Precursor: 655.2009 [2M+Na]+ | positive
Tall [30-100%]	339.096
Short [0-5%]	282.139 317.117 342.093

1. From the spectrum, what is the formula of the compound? C11H19F3N2O3S
2. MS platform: Bruker timsTOF Pro 2
3. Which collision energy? 20/40/60 eV combined
4. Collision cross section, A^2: 220.2
